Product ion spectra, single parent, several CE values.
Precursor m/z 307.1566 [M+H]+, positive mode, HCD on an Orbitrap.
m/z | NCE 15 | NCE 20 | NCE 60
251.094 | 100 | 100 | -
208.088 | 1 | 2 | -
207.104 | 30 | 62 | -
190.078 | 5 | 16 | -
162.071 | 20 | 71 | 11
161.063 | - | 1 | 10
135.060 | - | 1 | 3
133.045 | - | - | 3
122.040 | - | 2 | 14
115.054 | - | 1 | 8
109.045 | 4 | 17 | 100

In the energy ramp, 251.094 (C11H12FN4O2+) starts as the base peak and 109.045 (C7H6F+) ends as it.
{"fragments": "251.094 C11H12FN4O2+, 207.104 C10H12FN4+, 190.078 C10H9FN3+, 109.045 C7H6F+", "formula": "C15H19FN4O2", "smiles": "CC(C)(C)OC(=O)NCc1cn(Cc2ccccc2F)nn1", "name": "tert-butyl N-({1-[(2-fluorophenyl)methyl]-1H-1,2,3-triazol-4-yl}methyl)carbamate"}
